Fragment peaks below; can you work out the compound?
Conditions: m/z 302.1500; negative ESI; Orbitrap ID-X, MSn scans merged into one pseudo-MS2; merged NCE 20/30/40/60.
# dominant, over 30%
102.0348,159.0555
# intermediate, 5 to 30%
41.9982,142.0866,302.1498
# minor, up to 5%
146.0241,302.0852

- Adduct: [M-H]-
- Anyone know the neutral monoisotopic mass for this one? 303.1583
- Precursor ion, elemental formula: C16H20N3O3-
- Exercise: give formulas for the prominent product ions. 159.0555 C9H7N2O-; 142.0866 C7H12NO2-; 41.9982 CNO-
- Calculated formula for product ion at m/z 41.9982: CNO-
- The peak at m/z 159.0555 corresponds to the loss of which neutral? C7H13NO2
- Which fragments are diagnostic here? 41.9982 = cyanate
- From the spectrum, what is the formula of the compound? C16H21N3O3
- Total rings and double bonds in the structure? 8
- Which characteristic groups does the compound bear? amide; alcohol; benzene ring
- Please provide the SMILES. CCC(C)C(CO)NC(=O)c1nn(C)c(=O)c2ccccc12
